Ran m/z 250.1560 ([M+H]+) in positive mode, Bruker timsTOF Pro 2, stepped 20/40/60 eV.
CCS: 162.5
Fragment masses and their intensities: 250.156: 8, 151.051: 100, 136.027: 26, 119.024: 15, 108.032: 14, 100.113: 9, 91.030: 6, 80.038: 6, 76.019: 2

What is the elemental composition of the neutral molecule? C13H19N3O2. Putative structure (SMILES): COc1ccc(NC(=O)N2CCCC(C)C2)cn1. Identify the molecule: N-(6-methoxypyridin-3-yl)-3-methylpiperidine-1-carboxamide.
